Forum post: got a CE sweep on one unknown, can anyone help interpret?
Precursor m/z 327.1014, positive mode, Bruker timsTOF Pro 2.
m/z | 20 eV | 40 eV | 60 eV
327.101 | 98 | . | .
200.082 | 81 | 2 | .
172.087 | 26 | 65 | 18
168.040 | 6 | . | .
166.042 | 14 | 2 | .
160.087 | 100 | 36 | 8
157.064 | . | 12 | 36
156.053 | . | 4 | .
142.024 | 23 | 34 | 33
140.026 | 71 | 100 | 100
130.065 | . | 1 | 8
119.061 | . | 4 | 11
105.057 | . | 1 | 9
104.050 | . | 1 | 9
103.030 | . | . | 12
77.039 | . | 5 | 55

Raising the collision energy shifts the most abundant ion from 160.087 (C9H10N3+) to 140.026 (C7H7ClN+).
adduct	[M+H]+
fragments	200.082 C11H10N3O+; 172.087 C10H10N3+; 166.042 C9H9ClN+; 160.087 C9H10N3+; 140.026 C7H7ClN+; 119.061 C7H7N2+; 103.030 C6H3N2+; 77.039 C6H5+
formula	C17H15ClN4O
name	6-{[1-(2-chlorophenyl)-2-oxopyrrolidin-3-yl](methyl)amino}pyridine-3-carbonitrile
smiles	CN(c1ccc(C#N)cn1)C1CCN(c2ccccc2Cl)C1=O
